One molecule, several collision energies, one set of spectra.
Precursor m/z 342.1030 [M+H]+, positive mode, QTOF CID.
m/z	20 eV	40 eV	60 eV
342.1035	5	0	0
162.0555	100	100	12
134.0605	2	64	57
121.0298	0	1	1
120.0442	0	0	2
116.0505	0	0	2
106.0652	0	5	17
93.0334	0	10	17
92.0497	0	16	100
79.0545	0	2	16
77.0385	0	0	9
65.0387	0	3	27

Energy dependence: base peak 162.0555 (C9H8NO2+) at low CE -> 92.0497 (C6H6N+) at high CE.
Fragment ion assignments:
162.0555 C9H8NO2+, 134.0605 C8H8NO+, 106.0652 C7H8N+, 92.0497 C6H6N+, 79.0545 C6H7+
Formula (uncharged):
C16H15N5O2S
Structure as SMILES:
CC(=O)Nc1cccc(C(=O)Nc2nnc(-c3sccc3C)[nH]2)c1
